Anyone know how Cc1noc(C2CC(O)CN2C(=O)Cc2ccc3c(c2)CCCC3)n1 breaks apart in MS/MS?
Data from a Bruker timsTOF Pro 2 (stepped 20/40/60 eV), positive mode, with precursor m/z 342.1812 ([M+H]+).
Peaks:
145.1020:1.00
170.0930:0.50
86.0609:0.48
342.1821:0.33
117.0703:0.15
130.0785:0.08
105.0705:0.08
91.0549:0.04
115.0548:0.04
258.1489:0.04
68.0504:0.03
129.0706:0.03
143.0861:0.03
